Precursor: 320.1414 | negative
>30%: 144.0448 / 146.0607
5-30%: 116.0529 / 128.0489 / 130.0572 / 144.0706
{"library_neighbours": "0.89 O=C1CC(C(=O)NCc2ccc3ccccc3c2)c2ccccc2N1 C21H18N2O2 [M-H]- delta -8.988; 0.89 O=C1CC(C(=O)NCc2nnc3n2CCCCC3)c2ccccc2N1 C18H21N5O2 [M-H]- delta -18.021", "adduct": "[M-H]-", "neutral_mass": "321.1477", "formula": "C19H19N3O2", "smiles": "O=C1CCc2cc(C(=O)Nc3ccc4c(c3)CNCC4)ccc2N1", "name": "2-oxo-N-(1,2,3,4-tetrahydroisoquinolin-7-yl)-1,2,3,4-tetrahydroquinoline-6-carboxamide", "instrument": "Bruker timsTOF Pro 2", "collision_energy": "60 eV", "ccs": "188.9"}
